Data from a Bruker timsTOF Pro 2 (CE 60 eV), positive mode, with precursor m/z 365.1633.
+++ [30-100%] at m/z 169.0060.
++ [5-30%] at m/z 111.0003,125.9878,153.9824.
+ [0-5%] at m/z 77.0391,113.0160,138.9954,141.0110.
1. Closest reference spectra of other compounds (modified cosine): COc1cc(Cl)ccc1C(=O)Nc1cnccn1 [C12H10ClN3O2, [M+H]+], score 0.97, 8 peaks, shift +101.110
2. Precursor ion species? [M+H]+
3. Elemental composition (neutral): C19H25ClN2O3
4. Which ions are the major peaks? 169.0060 C8H6ClO2+, 153.9824 C7H3ClO2+, 125.9878 C6H3ClO+, 111.0003 C6H4Cl+, 77.0391 C6H5+
5. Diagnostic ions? 77.0391 = phenyl
6. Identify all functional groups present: amide, methoxy, benzene ring, piperidine, aryl chloride
7. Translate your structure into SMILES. N(C(=O)c1ccc(Cl)cc1OC)C1CCC(C(=O)N2CCCCC2)C1
